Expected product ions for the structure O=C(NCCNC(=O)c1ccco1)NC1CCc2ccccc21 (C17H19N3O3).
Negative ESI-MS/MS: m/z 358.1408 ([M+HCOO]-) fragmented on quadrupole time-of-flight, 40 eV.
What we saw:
dominant (> 30 %): m/z 85.040, 153.067
intermediate (5–30 %): m/z 67.018
